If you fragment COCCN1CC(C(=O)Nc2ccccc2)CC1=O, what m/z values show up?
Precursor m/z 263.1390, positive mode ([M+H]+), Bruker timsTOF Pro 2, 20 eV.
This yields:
263.1400|0.15 (C14H19N2O3+);231.1135|1.00 (C13H15N2O2+);188.0710|0.02 (C11H10NO2+);176.0713|0.04 (C10H10NO2+);138.0553|0.02 (C7H8NO2+);110.0603|0.09 (C6H8NO+);88.0760|0.11 (C4H10NO+)
